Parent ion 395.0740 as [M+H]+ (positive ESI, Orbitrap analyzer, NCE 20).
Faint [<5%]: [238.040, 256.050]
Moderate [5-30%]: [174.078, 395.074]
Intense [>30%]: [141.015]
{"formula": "C15H12F2N6O3S", "fragments": "238.040 C8H8N5O2S+, 174.078 C8H8N5+, 141.015 C7H3F2O+", "rdbe": "12", "class": "Benzene and substituted derivatives / Benzenesulfonamides", "groups": "aniline nitrogen; sulfonamide; benzene ring; aryl fluoride", "smiles": "Nc1nc(Nc2ccc(S(N)(=O)=O)cc2)nn1C(=O)c1c(F)cccc1F"}
